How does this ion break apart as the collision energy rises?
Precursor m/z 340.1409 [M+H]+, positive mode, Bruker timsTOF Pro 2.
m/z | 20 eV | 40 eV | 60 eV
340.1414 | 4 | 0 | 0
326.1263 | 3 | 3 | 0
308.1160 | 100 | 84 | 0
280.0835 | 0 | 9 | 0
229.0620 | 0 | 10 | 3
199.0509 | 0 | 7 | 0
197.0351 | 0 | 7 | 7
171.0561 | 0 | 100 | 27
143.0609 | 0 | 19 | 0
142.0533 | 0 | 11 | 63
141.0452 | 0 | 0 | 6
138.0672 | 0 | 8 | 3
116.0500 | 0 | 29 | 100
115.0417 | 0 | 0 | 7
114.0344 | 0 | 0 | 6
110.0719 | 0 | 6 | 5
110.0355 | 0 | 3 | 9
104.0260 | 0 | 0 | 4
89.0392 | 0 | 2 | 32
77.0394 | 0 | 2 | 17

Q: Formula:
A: C17H17N5O3
Q: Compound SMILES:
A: CCn1cc(NC(=O)c2cc(C(=O)OC)nn2-c2ccccc2)cn1
